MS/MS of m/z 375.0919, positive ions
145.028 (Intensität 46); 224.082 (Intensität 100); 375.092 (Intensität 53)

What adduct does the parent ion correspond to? [M+H]+
Which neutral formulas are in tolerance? C13H14N10S2 (+0.5 ppm), C15H17F2N2O5P (+0.8 ppm), C18H21Cl2FO3 (-1.5 ppm), C12H18F3N2O6P (-2.2 ppm), C20H14N4O2S (+2.3 ppm); 76 CHNOPSFCl formulas within 5 ppm
Anyone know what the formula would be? C20H14N4O2S
Assigned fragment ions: 224.082 C13H10N3O+; 145.028 C9H5O2+
Rings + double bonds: 16
Can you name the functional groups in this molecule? amide, benzene ring, furan, pyrazole, thiazole
Best-matching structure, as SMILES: Cc1cc(NC(=O)c2cc3ccccc3o2)n(-c2nc3ccccc3s2)n1
MS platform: Orbitrap ID-X
Which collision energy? NCE 20%
